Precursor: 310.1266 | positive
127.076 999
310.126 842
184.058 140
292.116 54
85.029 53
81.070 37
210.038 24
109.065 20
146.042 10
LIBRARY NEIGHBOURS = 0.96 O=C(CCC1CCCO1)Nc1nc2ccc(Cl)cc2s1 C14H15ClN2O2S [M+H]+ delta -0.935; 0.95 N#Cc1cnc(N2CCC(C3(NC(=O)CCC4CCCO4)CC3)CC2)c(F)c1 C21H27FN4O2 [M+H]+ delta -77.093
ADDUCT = [M+H]+
CANDIDATE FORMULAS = C13H18F3NO4 (+1.7 ppm), C8H19ClF3N5O2 (+4.5 ppm), C11H15F4N5O (-6.3 ppm), C12H24NO4PS (+9.6 ppm), C12H20FNO7 (-9.9 ppm); 33 CHNOPSFCl formulas within 10 ppm
FORMULA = C13H18F3NO4
NEUTRAL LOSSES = H2O (water) to 292.116
SMILES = O=C(CCC1CCCO1)N1CCC(C(=O)O)(C(F)(F)F)C1
INSTRUMENT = Bruker timsTOF Pro 2
COLLISION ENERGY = 20 eV
CCS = 164.1
